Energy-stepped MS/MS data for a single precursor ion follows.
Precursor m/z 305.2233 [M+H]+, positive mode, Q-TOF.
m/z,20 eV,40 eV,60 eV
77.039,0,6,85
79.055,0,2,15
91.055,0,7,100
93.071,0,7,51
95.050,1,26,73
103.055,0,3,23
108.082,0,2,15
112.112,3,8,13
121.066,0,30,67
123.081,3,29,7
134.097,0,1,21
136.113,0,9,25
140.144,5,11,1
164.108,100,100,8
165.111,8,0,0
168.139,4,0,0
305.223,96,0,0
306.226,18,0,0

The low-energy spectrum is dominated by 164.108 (C10H14NO+), the high-energy spectrum by 91.055 (C7H7+).
FRAGMENTS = 164.108 C10H14NO+; 140.144 C9H18N+; 136.113 C9H14N+; 134.097 C9H12N+; 123.081 C8H11O+; 121.066 C8H9O+; 112.112 C7H14N+; 108.082 C7H10N+
FORMULA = C18H28N2O2
SMILES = CC(C(=O)N(C)C1CCCCC1)N1CCCc2occc2C1
